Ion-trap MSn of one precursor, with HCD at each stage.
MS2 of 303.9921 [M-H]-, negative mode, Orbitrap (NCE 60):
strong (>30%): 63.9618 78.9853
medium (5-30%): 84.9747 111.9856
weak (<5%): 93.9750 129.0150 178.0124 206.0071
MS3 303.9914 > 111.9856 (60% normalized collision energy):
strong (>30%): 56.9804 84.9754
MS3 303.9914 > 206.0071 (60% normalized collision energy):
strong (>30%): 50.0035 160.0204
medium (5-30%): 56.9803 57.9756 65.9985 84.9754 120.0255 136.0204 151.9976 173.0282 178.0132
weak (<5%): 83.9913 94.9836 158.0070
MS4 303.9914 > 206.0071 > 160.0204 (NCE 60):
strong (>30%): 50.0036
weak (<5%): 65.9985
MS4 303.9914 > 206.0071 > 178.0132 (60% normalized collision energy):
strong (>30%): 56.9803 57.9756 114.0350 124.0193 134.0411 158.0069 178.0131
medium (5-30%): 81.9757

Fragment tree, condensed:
C11H8F2NO3S2- -(CH3FO2S)-> C10H5FNOS- -(CH2S)-> C9H3FNO-
C11H8F2NO3S2- -(CH3FO2S)-> C10H5FNOS- -(CO)-> C9H5FNS-
1. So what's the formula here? C11H9F2NO3S2
2. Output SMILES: CS(=O)(=O)Nc1sccc1Oc1ccc(F)cc1F
